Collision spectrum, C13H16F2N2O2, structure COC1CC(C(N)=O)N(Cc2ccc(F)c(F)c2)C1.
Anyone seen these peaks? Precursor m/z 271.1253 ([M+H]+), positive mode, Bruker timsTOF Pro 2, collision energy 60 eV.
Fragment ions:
- tall [30-100%]: 127.0359
- medium [5-30%]: 101.0202; 107.0297
